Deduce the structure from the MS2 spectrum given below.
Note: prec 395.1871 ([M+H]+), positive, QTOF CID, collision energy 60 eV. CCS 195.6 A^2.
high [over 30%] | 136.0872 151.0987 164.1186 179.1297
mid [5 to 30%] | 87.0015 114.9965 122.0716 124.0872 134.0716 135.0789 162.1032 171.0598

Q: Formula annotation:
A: C17H26N6O3S
Q: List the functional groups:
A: lactam; sulfonamide; imidazole; pyrazole
Q: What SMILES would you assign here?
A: CCn1nccc1N1CCCC(NS(=O)(=O)c2cn(CC(C)C)cn2)C1=O
Q: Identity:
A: N-[1-(1-ethyl-1H-pyrazol-5-yl)-2-oxopiperidin-3-yl]-1-(2-methylpropyl)-1H-imidazole-4-sulfonamide
